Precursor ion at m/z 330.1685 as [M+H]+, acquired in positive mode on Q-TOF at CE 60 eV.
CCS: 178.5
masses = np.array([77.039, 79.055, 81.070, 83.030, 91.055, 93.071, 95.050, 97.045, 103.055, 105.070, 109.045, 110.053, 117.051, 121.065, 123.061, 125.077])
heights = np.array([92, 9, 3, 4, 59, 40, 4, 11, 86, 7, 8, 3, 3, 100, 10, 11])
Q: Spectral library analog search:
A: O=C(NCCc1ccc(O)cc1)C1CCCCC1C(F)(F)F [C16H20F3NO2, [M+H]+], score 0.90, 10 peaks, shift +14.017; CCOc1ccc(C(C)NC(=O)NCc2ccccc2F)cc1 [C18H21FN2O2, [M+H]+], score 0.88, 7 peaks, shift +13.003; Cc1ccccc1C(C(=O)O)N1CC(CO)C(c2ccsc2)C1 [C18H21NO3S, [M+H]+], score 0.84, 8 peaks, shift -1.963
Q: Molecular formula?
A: C17H22F3NO2
Q: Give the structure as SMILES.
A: c1(C(C)C(=O)NCC2CCCC(C(F)(F)F)C2)cccc(O)c1
